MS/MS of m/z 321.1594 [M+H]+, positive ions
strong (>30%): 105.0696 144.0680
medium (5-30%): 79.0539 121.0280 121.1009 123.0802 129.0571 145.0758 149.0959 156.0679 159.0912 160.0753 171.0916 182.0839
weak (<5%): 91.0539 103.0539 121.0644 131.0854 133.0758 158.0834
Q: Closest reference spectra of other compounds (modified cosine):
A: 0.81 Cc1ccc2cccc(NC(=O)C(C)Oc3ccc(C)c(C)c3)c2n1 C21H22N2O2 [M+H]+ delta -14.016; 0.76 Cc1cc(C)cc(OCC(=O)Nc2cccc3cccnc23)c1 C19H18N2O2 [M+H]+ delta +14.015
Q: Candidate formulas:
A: C12H24N4O4S (+0.9 ppm), C20H20N2O2 (-1.1 ppm), C14H25ClF4O (-2.8 ppm); 17 CHNOPSFCl formulas within 5 ppm
Q: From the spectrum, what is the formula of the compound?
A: C20H20N2O2
Q: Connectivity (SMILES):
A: Cc1ccc(OC(C)C(=O)Nc2cccc3cccnc23)c(C)c1
Q: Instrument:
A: Orbitrap ID-X
Q: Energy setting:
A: NCE 60%
